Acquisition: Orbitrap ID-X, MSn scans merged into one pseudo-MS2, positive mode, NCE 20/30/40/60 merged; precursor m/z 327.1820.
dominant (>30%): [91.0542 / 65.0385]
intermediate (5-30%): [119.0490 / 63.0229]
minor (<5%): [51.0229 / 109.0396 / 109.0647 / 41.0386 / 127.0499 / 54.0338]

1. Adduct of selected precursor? [M+H]+
2. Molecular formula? C18H22N4O2
3. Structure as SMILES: Cc1cc(C(=O)N2CCC(NC(=O)c3ccccc3C)CC2)n[nH]1
